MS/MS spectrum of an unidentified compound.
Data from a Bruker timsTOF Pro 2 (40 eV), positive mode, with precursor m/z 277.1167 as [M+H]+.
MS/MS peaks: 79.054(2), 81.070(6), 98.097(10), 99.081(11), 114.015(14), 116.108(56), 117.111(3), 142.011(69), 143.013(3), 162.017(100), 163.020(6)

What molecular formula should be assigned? C12H15F3N2O2
Which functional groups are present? amide; trifluoromethyl
2D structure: FC(F)(F)c1ccc(C(=O)NCCC2CCOC2)[nH]1
